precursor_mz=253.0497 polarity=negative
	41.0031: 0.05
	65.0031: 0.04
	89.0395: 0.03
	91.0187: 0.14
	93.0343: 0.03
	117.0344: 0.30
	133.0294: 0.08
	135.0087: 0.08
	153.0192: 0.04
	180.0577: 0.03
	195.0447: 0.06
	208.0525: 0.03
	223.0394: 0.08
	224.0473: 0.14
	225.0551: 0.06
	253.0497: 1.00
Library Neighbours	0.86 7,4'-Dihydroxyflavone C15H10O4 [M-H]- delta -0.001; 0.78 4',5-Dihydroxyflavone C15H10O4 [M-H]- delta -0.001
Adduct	[M-H]-
Candidate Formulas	C10H11ClN4O2 (-0.3 ppm), C6H9F3N6S (+3.3 ppm), C15H10O4 (-3.7 ppm); 17 CHNOPSFCl formulas within 5 ppm
Formula	C15H10O4
Fragments	224.0473 C14H8O3-; 223.0394 C14H7O3-; 135.0087 C7H3O3-; 117.0344 C8H5O-; 91.0187 C6H3O-
Neutral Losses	CH2O (formaldehyde) to 223.0394
Class	Phenylpropanoids and polyketides > Aurone flavonoids
Np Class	Shikimates and Phenylpropanoids; Flavonoids; Aurones
Smiles	O=C1C(=Cc2ccc(O)cc2)Oc2cc(O)ccc21
Name	Hispidol
Reported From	Retama raetam, Glycine max
Instrument	Orbitrap ID-X, MSn scans merged into one pseudo-MS2
Collision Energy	NCE 20/40/45/60 merged
